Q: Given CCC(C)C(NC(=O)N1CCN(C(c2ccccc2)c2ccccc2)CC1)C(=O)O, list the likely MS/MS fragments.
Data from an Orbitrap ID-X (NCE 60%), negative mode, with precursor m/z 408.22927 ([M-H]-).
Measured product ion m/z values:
41.99794 100
80.04979 9
82.06538 17
113.05988 17
147.04253 32
156.06528 10
174.02946 6
